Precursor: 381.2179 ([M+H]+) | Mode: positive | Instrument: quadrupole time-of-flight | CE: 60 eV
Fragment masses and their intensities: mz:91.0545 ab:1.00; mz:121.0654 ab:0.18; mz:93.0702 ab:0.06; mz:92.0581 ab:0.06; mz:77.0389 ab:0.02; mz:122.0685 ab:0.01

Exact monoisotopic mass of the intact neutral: 380.2100. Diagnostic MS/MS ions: 91.0545 = benzyl/tropylium. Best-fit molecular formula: C23H28N2O3. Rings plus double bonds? 11. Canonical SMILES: COc1ccccc1CN1CCN(C(=O)CC2CCOc3ccccc32)CC1.
